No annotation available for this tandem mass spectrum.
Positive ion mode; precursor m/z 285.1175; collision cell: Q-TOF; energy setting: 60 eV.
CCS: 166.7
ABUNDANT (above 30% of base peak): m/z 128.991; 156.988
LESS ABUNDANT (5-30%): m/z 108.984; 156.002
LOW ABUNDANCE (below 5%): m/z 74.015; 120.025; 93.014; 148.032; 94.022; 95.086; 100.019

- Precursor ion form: [M+H]+
- What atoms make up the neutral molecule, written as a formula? C14H18ClFN2O
- Inferred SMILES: NCC(NC(=O)c1ccc(F)cc1Cl)C1CCCC1
